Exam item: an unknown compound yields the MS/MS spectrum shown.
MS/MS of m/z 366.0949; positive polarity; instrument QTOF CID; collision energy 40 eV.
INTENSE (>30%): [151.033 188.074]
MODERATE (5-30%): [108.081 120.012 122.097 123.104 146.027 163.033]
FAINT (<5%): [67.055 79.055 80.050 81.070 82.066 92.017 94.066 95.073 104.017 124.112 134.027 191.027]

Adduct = [M+H]+
Neutral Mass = 365.0868
Precursor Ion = C16H20N3O3S2+
Fragments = 188.074 C8H14NO2S+; 151.033 C7H7N2S+; 123.104 C8H13N+; 122.097 C8H12N+; 108.081 C7H10N+
Formula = C16H19N3O3S2
Rdbe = 9
Groups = amide, tertiary amine, benzene ring, thiazole
Smiles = O=C(CN1CCS(=O)(=O)CC1C1CC1)Nc1nc2ccccc2s1
